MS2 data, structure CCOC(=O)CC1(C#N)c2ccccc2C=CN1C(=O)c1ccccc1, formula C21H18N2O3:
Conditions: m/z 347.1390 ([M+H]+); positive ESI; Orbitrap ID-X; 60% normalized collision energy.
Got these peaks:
(53.0384 3)
(77.0383 6)
(95.0489 22)
(105.0333 100)
(142.0652 8)
(160.0759 5)
